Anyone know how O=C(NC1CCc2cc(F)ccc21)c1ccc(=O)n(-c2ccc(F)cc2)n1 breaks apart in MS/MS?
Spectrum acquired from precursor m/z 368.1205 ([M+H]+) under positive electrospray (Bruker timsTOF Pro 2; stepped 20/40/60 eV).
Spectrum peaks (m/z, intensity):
Large [> 30 %]: 368.121; 135.061; 234.068. Medium [5–30 %]: 133.045; 217.042; 95.029; 191.063; 115.055; 123.036; 146.041; 109.045; 189.046. Small [≤ 5 %]: 163.067; 164.051; 173.051.
Ion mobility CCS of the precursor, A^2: 190.8
